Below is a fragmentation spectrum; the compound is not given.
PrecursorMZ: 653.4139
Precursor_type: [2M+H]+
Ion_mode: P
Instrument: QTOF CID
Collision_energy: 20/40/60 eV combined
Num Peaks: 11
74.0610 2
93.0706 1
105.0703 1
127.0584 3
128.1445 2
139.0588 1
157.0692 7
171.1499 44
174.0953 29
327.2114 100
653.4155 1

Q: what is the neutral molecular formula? C17H30N2O2S. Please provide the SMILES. O=C(NCCC1CCCCC1)NC1CCOC2(CCSC2)C1.
